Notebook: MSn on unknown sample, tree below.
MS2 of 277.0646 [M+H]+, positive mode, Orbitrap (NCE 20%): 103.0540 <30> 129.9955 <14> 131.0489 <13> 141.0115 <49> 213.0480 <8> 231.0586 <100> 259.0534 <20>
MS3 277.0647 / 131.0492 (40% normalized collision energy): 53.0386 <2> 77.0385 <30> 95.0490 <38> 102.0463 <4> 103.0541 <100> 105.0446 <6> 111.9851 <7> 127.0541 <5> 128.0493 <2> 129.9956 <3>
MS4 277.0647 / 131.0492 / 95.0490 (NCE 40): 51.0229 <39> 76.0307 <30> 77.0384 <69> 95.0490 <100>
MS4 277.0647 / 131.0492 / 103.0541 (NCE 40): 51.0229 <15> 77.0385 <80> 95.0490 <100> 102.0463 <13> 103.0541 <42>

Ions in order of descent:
C13H13N2O3S+, minus C4H6N2O2S gives C9H7O+, minus C3 gives C6H7O+
C13H13N2O3S+, minus C4H6N2O2S gives C9H7O+, minus CO gives C8H7+
- MolecularFormula: C13H12N2O3S
- SMILES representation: C(=O)(O)C(CNC(=O)c1cscn1)c1ccccc1
